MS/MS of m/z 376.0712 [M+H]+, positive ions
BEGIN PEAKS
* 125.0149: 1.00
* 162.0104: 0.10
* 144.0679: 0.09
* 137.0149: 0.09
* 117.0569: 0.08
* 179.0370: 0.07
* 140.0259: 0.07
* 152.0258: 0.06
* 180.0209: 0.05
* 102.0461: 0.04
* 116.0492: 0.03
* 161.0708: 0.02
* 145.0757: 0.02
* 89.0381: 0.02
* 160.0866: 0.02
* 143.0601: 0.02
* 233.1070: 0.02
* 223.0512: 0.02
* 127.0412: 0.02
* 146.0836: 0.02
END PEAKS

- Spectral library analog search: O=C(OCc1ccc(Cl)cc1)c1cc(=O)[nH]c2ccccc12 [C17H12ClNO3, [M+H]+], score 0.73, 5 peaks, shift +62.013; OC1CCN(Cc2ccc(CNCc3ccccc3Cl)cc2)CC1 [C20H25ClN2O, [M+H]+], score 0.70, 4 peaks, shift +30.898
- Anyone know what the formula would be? C17H15Cl2N5O
- Which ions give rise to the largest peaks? 152.0258 C8H7ClN+; 140.0259 C7H7ClN+; 125.0149 C7H6Cl+; 117.0569 C8H7N+
- Best-matching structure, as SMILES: Cc1ccc(NC(=O)c2nnn(Cc3ccccc3Cl)c2N)c(Cl)c1
- Instrument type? Orbitrap ID-X
- Energy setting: 60% (normalized)
